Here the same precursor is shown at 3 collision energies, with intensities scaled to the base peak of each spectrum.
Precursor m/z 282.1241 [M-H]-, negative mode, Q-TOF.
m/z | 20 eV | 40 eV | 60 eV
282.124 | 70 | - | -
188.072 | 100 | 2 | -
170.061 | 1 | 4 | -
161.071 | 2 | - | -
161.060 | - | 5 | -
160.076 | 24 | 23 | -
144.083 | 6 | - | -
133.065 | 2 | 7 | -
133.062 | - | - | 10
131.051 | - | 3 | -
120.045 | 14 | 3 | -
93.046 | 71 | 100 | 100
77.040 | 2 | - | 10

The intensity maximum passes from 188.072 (C11H10NO2-) at low energy to 93.046 (C5H5N2-) at high energy.
FRAGMENTS: 188.072 C11H10NO2-, 160.076 C10H10NO-, 120.045 C7H6NO-, 93.046 C5H5N2-, 77.040 C6H5-
FORMULA: C16H17N3O2
NAME: 4-(phenylformamido)-N-(pyridin-3-yl)butanamide
SMILES: O=C(CCCNC(=O)c1ccccc1)Nc1cccnc1
